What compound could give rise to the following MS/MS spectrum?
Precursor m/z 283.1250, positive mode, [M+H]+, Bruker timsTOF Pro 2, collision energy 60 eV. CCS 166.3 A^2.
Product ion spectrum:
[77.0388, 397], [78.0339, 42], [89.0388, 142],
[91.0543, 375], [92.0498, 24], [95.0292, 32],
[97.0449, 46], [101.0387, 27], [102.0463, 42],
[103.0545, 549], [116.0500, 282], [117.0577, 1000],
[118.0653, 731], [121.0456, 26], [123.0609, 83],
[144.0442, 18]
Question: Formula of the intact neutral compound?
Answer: C17H15FN2O
Question: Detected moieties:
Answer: amide; benzene ring; pyridine; aryl fluoride
Question: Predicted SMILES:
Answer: O=C(NCCc1ccc(F)cc1)c1cc2ccccn2c1
